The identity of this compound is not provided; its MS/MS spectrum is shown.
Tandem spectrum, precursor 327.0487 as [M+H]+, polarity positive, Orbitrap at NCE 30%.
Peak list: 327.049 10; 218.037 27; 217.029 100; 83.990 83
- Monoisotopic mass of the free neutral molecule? 326.0408
- Precursor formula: C14H11N6S2+
- what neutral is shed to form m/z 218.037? C6H5S
- Formula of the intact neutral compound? C14H10N6S2
- Predicted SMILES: c1ccc(SCc2nnc3sc(-c4cnccn4)nn23)cc1
